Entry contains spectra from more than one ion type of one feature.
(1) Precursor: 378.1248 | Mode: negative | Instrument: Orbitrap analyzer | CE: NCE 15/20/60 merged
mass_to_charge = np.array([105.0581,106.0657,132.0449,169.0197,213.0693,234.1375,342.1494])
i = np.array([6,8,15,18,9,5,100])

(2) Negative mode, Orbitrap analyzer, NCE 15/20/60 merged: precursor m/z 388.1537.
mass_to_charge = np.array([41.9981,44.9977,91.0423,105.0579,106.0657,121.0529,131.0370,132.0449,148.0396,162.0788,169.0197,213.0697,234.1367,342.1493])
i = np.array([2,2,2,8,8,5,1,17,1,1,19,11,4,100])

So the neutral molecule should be 343.1554 from 378.1248 as [M+Cl]-, 343.1555 from 388.1537 as [M+HCOO]-.
Formula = C15H25N3O4S
Fragments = from the [M+Cl]- precursor, 342.1494 C15H24N3O4S-, 132.0449 C8H6NO-, 106.0657 C7H8N-, 105.0581 C7H7N-
Smiles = COCCCN(C)C(=O)Nc1ccc(S(=O)(=O)N(C)C)c(C)c1
